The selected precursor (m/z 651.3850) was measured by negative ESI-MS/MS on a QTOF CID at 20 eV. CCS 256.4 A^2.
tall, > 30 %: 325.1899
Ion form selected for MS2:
[2M-H]-
What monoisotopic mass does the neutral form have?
326.1967
Q: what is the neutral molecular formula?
C16H22N8
Q: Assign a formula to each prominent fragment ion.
325.1899 C16H21N8-
